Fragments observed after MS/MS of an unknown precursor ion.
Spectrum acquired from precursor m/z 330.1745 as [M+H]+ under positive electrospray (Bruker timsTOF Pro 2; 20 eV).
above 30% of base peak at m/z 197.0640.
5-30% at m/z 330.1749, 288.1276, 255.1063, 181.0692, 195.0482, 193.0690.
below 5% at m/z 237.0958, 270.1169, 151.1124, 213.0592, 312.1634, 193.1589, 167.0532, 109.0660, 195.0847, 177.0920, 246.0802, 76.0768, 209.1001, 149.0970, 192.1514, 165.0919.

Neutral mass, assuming [M+H]+: 330.1745 - 1.0073 = 329.1672 Da.
Accurate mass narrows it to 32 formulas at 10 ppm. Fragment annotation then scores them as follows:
C14H21F2N5O2 +2.7 ppm, 76%
C16H27NO4S +3.5 ppm, 96%
C17H20FN5O +6.2 ppm, 70%
C9H24FN7O3S +8.2 ppm, 82%
C19H21F2N3 -9.5 ppm, 52%
Given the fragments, C16H27NO4S is the most plausible formula (+3.5 ppm; RDBE 4).
Working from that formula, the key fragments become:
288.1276 C13H22NO4S+, loss of propene (C3H6)
270.1169 C13H20NO3S+, loss of C3H8O
255.1063 C13H19O3S+, loss of C3H9NO
237.0958 C13H17O2S+, loss of C3H11NO2
197.0640 C10H13O2S+, loss of C6H15NO2
195.0482 C10H11O2S+, loss of C6H17NO2
193.0690 C11H13OS+, loss of C5H15NO3
181.0692 C10H13OS+, loss of C6H15NO3
151.1124 C10H15O+, loss of C6H13NO3S
Spectrum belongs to N-(3-hydroxypropyl)-4-methyl-5-(propan-2-yl)-2-propoxybenzene-1-sulfonamide (C16H27NO4S); structure given as c1(C)cc(OCCC)c(S(=O)(=O)NCCCO)cc1C(C)C.
